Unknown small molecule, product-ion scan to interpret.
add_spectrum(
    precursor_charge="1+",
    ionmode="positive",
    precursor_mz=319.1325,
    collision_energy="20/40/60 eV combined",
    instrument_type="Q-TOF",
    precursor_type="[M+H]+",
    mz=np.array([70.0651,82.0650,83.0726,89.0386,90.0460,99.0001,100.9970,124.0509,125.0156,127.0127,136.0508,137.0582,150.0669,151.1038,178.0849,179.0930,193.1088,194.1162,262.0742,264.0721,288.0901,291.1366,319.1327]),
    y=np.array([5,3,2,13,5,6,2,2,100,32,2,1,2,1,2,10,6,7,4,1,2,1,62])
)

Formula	C16H19ClN4O
Smiles	CN1CCN(c2cncc(OCc3cccc(Cl)c3)n2)CC1
